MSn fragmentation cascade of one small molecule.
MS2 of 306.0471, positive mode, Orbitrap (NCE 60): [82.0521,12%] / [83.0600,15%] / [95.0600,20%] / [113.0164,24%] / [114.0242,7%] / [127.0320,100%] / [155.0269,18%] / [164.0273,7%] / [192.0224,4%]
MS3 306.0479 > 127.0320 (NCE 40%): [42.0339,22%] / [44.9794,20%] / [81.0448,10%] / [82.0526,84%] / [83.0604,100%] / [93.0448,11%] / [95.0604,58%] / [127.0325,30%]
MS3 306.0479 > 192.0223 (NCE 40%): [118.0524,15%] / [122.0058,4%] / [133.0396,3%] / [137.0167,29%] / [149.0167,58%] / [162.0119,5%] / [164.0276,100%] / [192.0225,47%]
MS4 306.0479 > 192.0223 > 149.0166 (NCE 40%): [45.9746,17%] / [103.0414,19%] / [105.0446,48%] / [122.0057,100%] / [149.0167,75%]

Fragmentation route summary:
C12H12N5OS2+ -(C7H5N3OS)-> C5H7N2S+
C12H12N5OS2+ -(C4H6N2S)-> C8H6N3OS+ -(CHNO)-> C7H5N2S+
1. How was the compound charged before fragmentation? [M+H]+
2. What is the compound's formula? C12H11N5OS2
3. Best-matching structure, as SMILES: Cn1ccnc1SCC(=O)Nc1cccc2nsnc12
